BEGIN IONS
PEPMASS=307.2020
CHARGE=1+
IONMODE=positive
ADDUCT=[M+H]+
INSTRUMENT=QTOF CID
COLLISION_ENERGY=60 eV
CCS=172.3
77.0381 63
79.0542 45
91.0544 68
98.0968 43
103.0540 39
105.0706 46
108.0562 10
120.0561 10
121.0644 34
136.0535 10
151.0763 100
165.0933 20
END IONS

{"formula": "C17H26N2O3", "groups": "amide; methoxy; primary amine; benzene ring; piperidine", "smiles": "COc1cc(CCC(=O)N2CCC(N)CC2C)cc(OC)c1"}
